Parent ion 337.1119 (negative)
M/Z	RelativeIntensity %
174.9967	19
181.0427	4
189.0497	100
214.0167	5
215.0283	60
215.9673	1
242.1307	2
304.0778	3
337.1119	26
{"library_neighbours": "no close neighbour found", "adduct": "[M-H]-", "candidate_formulas": "C18H18N4OS (-2.8 ppm), C9H17F2N8O2P (+3.4 ppm), C13H21F2N2O4P (-4.5 ppm), C9H21ClF2N4O5 (+6.9 ppm); 72 CHNOPSFCl formulas within 10 ppm", "formula": "C18H18N4OS", "fragments": "215.0283 C11H7N2OS-, 189.0497 C10H9N2S-, 174.9967 C8H3N2OS-", "groups": "amide, benzene ring, pyridine, thiazole", "smiles": "CN(C)c1ncccc1C(=O)Nc1ccc2nc(C3CC3)sc2c1", "instrument": "Bruker timsTOF Pro 2", "collision_energy": "40 eV", "ccs": "190.4"}
